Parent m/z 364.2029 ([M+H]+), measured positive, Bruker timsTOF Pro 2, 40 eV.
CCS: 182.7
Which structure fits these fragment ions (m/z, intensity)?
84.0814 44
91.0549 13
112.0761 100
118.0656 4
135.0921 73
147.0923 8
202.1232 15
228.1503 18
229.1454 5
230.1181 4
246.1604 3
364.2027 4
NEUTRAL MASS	363.1947
PRECURSOR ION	C22H26N3O2+
FRAGMENTS	228.1503 C14H18N3+; 202.1232 C13H16NO+; 147.0923 C9H11N2+; 135.0921 C8H11N2+; 118.0656 C8H8N+; 112.0761 C6H10NO+; 91.0549 C7H7+; 84.0814 C5H10N+
DIAGNOSTIC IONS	91.0549 = benzyl/tropylium, 84.0814 = tetrahydropyridinium (piperidine type)
FORMULA	C22H25N3O2
RDBE	12
GROUPS	amide; benzene ring; pyridine; piperidine
SMILES	O=C(Nc1cc2c(cn1)CCC2)C1CCCN(C(=O)Cc2ccccc2)C1
NAME	N-{5H,6H,7H-cyclopenta[c]pyridin-3-yl}-1-(2-phenylacetyl)piperidine-3-carboxamide
